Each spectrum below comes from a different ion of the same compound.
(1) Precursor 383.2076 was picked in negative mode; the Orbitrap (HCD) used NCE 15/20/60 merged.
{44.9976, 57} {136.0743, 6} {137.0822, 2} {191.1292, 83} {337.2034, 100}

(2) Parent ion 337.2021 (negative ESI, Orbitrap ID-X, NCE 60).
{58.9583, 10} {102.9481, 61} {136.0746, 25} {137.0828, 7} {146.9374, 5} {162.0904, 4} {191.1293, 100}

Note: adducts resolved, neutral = 338.2094 from 383.2076 as [M+HCOO]-, 338.2094 from 337.2021 as [M-H]-.
formula	C20H26N4O
fragments	from the [M+HCOO]- precursor, 191.1292 C10H15N4-; 136.0743 C6H8N4-
smiles	Cc1nc(N2CCCC2)nc(C)c1NC(=O)CCCc1ccccc1
